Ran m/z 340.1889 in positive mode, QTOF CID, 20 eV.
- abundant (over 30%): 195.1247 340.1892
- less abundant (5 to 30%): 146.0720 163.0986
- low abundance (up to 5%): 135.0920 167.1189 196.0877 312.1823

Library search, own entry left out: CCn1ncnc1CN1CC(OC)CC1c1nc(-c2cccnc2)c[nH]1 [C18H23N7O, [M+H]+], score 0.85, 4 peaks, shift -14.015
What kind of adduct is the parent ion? [M+H]+
Molecular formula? C17H21N7O
Propose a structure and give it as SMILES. n1c(-c2cccnc2)c[nH]c1C1CC(OC)CN1Cc1cn(C)nn1
